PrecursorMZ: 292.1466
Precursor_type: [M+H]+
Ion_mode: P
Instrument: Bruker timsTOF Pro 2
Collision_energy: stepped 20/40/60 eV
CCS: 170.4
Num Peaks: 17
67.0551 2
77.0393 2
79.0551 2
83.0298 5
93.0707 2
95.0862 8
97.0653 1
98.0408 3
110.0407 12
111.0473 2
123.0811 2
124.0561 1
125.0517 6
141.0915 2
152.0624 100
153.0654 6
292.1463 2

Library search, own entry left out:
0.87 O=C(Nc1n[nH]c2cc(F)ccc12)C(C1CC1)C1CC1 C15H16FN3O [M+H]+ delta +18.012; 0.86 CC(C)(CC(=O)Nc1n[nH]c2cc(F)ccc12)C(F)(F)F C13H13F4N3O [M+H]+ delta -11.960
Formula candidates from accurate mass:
C7H20ClF2N7O (+2.5 ppm), C15H18FN3O2 (+3.5 ppm), C15H21N3OS (-4.2 ppm), C9H20F3N3O4 (-4.4 ppm), C12H22FN3O2S (-8.1 ppm); 21 CHNOPSFCl formulas within 10 ppm
Formula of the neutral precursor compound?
C15H18FN3O2
SMILES:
O=C(CCC1CCOCC1)Nc1n[nH]c2cc(F)ccc12
